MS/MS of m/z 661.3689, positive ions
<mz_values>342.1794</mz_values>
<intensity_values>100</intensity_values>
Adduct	[2M+Na]+
Neutral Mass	319.1896
Formula	C17H25N3O3
Instrument	Bruker timsTOF Pro 2
Collision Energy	20 eV
Ccs	261.0
